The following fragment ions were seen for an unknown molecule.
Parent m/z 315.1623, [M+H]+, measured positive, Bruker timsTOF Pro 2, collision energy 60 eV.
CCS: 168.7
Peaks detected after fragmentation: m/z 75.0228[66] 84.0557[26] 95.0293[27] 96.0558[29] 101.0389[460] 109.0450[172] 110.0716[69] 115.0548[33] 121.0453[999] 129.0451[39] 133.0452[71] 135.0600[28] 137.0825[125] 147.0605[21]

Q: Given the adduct [M+H]+, what is the neutral mass? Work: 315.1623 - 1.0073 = 314.1550 Da.
Taking C17H19FN4O from the 35 candidates at 10 ppm (+2.3 ppm error, RDBE 10).
Which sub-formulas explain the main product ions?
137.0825 C6H9N4+, loss of C11H11FO
133.0452 C9H6F+, loss of C8H14N4O
121.0453 C8H6F+, loss of C9H14N4O
110.0716 C5H8N3+, loss of C12H12FNO
109.0450 C7H6F+, loss of C10H14N4O; fluorobenzyl
101.0389 C8H5+, loss of C9H15FN4O
75.0228 C6H3+, loss of C11H17FN4O
Verdict: Cc1nnc2n1CCN(C(=O)C1(c3ccc(F)cc3)CCC1)C2 (formula C17H19FN4O).
